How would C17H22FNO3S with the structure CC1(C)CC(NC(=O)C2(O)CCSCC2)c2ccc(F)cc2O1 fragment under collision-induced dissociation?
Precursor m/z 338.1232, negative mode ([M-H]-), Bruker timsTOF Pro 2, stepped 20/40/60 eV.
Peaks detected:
91.0193:3(C6H3O-) 111.0255:29(C6H4FO-) 115.0224:3(C5H7OS-) 136.0208:27(C7H3FNO-) 138.0363:86(C7H5FNO-) 160.0438:11(C6H10NO2S-) 177.0722:5(C11H10FO-) 282.0614:43(C13H13FNO3S-) 338.1240:100(C17H21FNO3S-)
